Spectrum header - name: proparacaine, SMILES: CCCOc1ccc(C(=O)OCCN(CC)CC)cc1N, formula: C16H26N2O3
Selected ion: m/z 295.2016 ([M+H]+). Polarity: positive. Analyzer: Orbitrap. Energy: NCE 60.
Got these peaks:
LARGE, >30%	72.0805 / 100.1118 / 136.0392
MEDIUM, 5-30%	44.0493 / 80.0492 / 108.0442 / 126.0548 / 180.0658
SMALL, <5%	178.0865 / 179.0581
